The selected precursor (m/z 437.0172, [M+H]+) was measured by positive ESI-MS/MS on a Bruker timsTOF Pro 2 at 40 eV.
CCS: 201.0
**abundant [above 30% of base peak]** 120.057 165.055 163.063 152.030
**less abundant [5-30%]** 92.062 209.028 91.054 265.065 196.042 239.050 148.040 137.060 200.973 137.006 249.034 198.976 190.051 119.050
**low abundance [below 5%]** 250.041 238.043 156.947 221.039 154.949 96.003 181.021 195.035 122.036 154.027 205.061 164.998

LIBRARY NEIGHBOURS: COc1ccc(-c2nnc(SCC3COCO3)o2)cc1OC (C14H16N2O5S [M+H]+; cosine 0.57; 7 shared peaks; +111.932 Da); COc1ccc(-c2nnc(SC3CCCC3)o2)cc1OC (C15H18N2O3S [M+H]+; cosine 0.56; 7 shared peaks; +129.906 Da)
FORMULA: C18H17BrN2O4S
RDBE: 11
SMILES: c1(OC)cc(-c2nnc(SCCOc3cccc(Br)c3)o2)ccc1OC
